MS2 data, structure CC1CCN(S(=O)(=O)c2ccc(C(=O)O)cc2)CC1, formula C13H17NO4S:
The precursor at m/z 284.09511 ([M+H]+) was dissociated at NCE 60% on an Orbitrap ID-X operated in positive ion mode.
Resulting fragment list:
strong (>30%): 84.08040 [C5H10N+] 98.09603 [C6H12N+]
medium (5-30%): 44.04929 [C2H6N+] 56.04917 [C3H6N+] 79.02084
